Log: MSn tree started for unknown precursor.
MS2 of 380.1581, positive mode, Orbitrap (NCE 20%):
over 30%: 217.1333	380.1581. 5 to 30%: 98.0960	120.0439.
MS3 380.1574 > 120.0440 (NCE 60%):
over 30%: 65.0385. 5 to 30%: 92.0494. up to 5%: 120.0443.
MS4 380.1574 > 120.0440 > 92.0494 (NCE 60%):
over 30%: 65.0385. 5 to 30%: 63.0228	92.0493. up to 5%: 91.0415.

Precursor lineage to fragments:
C19H21F3N3O2+ -(C12H15F3N2O)-> C7H6NO+ -(CO)-> C6H6N+
Adduct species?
[M+H]+
Assigned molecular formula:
C19H20F3N3O2
SMILES:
O=C(Cc1cccnc1)N1CCCC(COc2ncccc2C(F)(F)F)C1
